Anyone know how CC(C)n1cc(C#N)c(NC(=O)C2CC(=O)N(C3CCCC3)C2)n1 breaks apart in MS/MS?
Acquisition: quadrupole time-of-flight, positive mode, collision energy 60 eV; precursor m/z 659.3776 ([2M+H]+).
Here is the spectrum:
84.0451 (9, C4H6NO+), 98.0968 (84, C6H12N+), 109.0519 (3, C4H5N4+), 112.0403 (4, C5H6NO2+), 151.0984 (15, C7H11N4+), 163.0616 (4, C7H7N4O+), 191.0568 (53, C8H7N4O2+), 205.1088 (5, C10H13N4O+), 233.1036 (100, C11H13N4O2+), 262.1301 (30, C12H16N5O2+), 330.1930 (11, C17H24N5O2+)
